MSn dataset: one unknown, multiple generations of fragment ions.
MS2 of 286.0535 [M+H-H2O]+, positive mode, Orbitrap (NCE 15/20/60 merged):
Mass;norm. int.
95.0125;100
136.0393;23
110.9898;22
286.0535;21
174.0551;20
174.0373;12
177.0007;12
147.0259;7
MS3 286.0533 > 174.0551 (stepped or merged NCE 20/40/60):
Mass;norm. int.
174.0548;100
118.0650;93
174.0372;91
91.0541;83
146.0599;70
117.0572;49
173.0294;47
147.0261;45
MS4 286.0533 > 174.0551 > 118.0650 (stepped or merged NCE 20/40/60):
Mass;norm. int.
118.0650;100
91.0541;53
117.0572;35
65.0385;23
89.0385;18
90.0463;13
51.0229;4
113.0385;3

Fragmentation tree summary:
C15H12NO3S+ -(C5H4OS)-> C10H8NO2+ -(C2O2)-> C8H8N+
Formula: C15H13NO4S
Smiles: c1(-c2ccc(C(O)CNC(=O)c3ccco3)o2)cccs1
